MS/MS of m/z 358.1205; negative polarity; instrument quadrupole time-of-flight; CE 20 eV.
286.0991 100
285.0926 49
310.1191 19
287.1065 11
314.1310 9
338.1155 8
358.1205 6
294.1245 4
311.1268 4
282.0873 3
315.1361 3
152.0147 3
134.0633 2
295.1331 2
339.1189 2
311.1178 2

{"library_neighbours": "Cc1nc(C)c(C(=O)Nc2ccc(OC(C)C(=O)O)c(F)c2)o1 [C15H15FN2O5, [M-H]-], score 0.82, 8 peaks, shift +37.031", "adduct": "[M-H]-", "formula": "C18H18FN3O4", "fragments": "338.1155 C18H16N3O4-; 314.1310 C17H17FN3O2-; 311.1268 C17H17N3O3-; 310.1191 C17H16N3O3-; 294.1245 C17H16N3O2-", "neutral_losses": "FH (hydrogen fluoride) to 338.1155; CO2 (carbon dioxide) to 314.1310", "smiles": "CC(Oc1ccc(NC(=O)C2CCc3ncncc3C2)cc1F)C(=O)O"}
